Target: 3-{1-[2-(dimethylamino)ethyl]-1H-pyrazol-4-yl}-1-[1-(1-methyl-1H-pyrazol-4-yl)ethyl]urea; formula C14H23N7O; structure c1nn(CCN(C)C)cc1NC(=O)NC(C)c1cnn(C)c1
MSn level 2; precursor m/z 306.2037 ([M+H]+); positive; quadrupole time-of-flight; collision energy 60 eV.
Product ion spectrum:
70.0664 / 2 (C4H8N+)
72.0824 / 16 (C4H10N+)
80.0507 / 3 (C5H6N+)
81.0457 / 2 (C4H5N2+)
82.0664 / 10
83.0617 / 7 (C4H7N2+)
94.0532 / 3 (C5H6N2+)
109.0773 / 100 (C6H9N2+)
